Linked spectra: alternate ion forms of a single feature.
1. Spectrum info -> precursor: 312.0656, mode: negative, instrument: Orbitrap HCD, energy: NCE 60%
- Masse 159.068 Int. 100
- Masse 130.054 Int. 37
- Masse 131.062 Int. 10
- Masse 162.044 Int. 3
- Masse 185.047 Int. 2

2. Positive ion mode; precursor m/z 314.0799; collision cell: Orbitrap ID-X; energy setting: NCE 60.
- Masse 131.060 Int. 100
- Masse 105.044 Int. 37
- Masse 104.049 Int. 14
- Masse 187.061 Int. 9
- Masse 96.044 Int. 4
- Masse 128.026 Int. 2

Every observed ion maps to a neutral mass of 313.0729 from 312.0656 as [M-H]-; 313.0726 from 314.0799 as [M+H]+.
FORMULA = C15H12ClN5O
FRAGMENTS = from the [M-H]- precursor, 159.068 C8H7N4-
SMILES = O=C(Cc1nc(-c2ccccn2)n[nH]1)Nc1ccc(Cl)cc1
